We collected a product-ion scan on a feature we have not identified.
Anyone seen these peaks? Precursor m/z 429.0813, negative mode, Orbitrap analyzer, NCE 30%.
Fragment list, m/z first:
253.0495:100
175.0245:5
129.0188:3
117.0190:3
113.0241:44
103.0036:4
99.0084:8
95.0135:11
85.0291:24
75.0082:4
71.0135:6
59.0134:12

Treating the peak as [M-H]- leaves a neutral of 429.0813 + 1.0073 = 430.0886 Da.
Of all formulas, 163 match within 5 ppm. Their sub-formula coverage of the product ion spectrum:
C22H19FO6S -0.1 ppm, 100%
C18H10N10O4 -0.2 ppm, 100%
C21H18O10 -3.3 ppm, 100%
Tied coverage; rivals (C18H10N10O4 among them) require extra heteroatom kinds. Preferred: C21H18O10, -3.3 ppm, RDBE 13.
The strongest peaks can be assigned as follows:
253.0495 C15H9O4-, loss of an anhydro-hexuronic acid (C6H8O6)
113.0241 C5H5O3-, loss of C16H12O7; hexuronic-acid or hexose ring fragment
99.0084 C4H3O3-, loss of C17H14O7
95.0135 C5H3O2-, loss of C16H14O8
85.0291 C4H5O2-, loss of C17H12O8
71.0135 C3H3O2-, loss of C18H14O8
59.0134 C2H3O2-, loss of C19H14O8; acetate or sugar cross-ring ion
Fragments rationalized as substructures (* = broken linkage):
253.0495 *Oc1cc(O)c2c(=O)cc(-c3ccccc3)oc2c1
What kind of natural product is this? Shikimates and Phenylpropanoids; Flavonoids; Flavones
Typical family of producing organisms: Lamiaceae
The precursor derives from Chrysin 7-glucuronide (C21H18O10), SMILES O=C(O)C1OC(Oc2cc(O)c3c(=O)cc(-c4ccccc4)oc3c2)C(O)C(O)C1O.
